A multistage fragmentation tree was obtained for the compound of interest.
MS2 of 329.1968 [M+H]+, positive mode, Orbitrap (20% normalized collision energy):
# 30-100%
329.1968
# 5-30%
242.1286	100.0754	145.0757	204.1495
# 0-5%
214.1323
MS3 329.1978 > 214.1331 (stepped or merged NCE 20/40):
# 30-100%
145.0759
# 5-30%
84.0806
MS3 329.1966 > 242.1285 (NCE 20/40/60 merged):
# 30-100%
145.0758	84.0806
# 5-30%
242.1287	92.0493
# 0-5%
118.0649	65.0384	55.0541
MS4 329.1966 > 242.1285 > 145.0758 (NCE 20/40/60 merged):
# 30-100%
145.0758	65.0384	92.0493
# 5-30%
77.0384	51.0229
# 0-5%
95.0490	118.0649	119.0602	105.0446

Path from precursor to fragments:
C18H25N4O2+ -(C5H9NO2)-> C13H16N3+
C18H25N4O2+ -(C4H9NO)-> C14H16N3O+ -(C5H7NO)-> C9H9N2+
Which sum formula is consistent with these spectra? C18H24N4O2. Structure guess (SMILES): O=C(Cn1c(CN2CCOCC2)nc2ccccc21)N1CCCC1.
